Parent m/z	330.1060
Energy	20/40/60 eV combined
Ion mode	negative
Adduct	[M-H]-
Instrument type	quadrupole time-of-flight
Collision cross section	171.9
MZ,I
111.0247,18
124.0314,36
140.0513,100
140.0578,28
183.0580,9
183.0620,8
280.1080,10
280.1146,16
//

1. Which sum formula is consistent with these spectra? C14H16F3N3O3
2. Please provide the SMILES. CN1CC(NC(=O)NCc2cc(F)ccc2OC(F)F)CC1=O
